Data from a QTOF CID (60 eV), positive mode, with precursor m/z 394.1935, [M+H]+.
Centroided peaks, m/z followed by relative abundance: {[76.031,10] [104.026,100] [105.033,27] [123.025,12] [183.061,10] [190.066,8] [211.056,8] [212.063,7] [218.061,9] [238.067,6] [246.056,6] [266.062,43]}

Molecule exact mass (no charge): 393.1853
Candidate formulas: C25H28ClNO (+0.7 ppm), C11H27F3N7O3P (-0.7 ppm), C12H27ClF3N7O2 (-1.2 ppm), C23H24FN3O2 (+2.5 ppm); 81 CHNOPSFCl formulas within 10 ppm
Formula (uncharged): C23H24FN3O2
Fragment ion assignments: 266.062 C16H9FNO2+, 246.056 C16H8NO2+, 238.067 C15H9FNO+
Any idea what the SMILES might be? CC(N)C1CCCN(C(=O)c2ccccc2-c2ncc(-c3ccccc3F)o2)C1
Compound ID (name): 1-(1-{2-[5-(2-fluorophenyl)-1,3-oxazol-2-yl]benzoyl}piperidin-3-yl)ethan-1-amine
